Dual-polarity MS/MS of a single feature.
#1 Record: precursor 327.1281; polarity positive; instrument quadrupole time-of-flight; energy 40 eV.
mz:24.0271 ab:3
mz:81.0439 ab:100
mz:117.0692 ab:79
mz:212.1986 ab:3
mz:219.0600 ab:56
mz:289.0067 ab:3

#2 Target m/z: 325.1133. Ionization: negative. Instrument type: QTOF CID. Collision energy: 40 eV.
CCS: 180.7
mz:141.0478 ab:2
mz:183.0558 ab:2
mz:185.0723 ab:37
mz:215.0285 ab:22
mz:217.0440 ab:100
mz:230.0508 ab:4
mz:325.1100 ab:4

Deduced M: 326.1208 from 327.1281 as [M+H]+; 326.1206 from 325.1133 as [M-H]-.
State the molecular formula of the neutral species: C17H18N4OS
Fragment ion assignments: from the [M-H]- precursor, 230.0508 C12H10N2OS-, 217.0440 C11H9N2OS-, 215.0285 C11H7N2OS-, 185.0723 C11H9N2O-
Which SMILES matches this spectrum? Cc1c(-c2ccccc2)[nH]c(SCCCc2cn[nH]c2)nc1=O
